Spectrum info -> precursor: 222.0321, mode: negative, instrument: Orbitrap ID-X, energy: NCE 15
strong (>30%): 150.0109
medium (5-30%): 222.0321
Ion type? [M-H]-
Formulas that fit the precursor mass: C9H6FN3O3 (+0.3 ppm), C6H11Cl2N5 (+1.0 ppm), C11H10ClNO2 (-2.8 ppm); 7 CHNOPSFCl formulas within 5 ppm
Neutral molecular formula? C11H10ClNO2
Which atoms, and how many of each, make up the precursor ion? C11H9ClNO2-
Which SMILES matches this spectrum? O=C(O)CCn1ccc2ccc(Cl)cc21
